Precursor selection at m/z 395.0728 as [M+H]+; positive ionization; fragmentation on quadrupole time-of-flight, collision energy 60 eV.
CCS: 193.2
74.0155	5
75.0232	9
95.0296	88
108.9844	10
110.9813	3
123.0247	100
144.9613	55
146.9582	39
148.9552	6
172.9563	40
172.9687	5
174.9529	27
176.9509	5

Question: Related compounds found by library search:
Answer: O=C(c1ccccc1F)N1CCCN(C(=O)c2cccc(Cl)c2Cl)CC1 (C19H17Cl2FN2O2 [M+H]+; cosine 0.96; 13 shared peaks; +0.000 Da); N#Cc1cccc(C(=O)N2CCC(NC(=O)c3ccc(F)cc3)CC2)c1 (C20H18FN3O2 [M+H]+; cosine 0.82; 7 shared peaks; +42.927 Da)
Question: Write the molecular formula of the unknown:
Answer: C19H17Cl2FN2O2
Question: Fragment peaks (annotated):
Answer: 123.0247 C7H4FO+, 108.9844 C6H2Cl+, 95.0296 C6H4F+, 75.0232 C6H3+, 74.0155 C6H2+
Question: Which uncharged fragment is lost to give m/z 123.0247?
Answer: C12H14Cl2N2O
Question: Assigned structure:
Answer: O=C(NC1CCN(C(=O)c2ccc(Cl)c(Cl)c2)CC1)c1ccc(F)cc1
